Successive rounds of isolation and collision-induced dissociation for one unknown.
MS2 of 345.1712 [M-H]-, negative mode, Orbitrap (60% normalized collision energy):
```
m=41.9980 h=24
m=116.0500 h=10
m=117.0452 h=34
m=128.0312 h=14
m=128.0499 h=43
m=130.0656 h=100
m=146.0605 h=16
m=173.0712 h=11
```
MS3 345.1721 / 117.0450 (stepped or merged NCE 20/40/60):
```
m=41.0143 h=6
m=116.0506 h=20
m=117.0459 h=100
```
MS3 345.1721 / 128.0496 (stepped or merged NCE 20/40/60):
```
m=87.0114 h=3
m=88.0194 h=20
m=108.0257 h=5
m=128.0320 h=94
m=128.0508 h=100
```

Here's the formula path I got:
C21H21N4O-, minus C14H16N2O gives C7H5N2-
C21H21N4O-, minus C12H15N3O gives C9H6N-
{"formula": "C21H22N4O", "smiles": "CC(C)n1cnc2cc(CNC(=O)Cc3c[nH]c4ccccc34)ccc21", "name": "2-(1H-INDOL-3-YL)-N-{[1-(PROPAN-2-YL)-1H-1,3-BENZODIAZOL-5-YL]METHYL}ACETAMIDE"}
